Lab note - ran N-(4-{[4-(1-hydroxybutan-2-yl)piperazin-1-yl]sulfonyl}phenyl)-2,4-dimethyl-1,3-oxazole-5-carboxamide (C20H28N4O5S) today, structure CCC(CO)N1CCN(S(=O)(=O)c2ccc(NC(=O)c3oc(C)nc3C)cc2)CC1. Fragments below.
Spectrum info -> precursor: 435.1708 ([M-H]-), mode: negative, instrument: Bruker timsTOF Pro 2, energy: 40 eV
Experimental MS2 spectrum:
mz <- c(96.0458, 118.0297, 133.0408, 181.9916, 197.0030, 214.0750, 223.0179, 230.0698, 278.0370, 308.1089, 338.1191, 435.1719)
h <- c(12, 3, 2, 29, 39, 76, 3, 11, 2, 90, 77, 100)
ann <- c("C5H6NO-", "C7H4NO-", NA, "C7H4NO3S-", "C7H5N2O3S-", NA, "C9H7N2O3S-", NA, NA, "C14H18N3O3S-", "C15H20N3O4S-", "C20H27N4O5S-")
CCS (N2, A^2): 204.1
